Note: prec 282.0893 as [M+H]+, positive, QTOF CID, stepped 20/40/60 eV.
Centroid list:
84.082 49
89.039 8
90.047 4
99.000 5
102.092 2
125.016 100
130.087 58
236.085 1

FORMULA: C14H16ClNO3
SMILES: CC(C(=O)O)N(C(=O)Cc1ccc(Cl)cc1)C1CC1
